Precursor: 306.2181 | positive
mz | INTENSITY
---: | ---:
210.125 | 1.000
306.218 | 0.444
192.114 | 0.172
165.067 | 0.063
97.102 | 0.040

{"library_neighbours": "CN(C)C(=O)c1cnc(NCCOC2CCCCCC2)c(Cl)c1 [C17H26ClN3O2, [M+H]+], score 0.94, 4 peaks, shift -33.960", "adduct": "[M+H]+", "formula": "C17H27N3O2", "smiles": "CC1CCCCC1OCCNc1ccc(C(=O)N(C)C)cn1", "instrument": "Bruker timsTOF Pro 2", "collision_energy": "20 eV", "ccs": "179.5"}
